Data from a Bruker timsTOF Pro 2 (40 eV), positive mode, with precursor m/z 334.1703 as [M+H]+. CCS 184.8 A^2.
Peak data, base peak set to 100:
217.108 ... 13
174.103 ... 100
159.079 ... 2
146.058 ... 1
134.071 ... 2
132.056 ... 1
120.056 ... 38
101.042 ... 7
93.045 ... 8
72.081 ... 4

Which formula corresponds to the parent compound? C16H23N5OS. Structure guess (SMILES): CC(C)C(NC(=O)NC1CCCSC1)c1nnc2ccccn12.
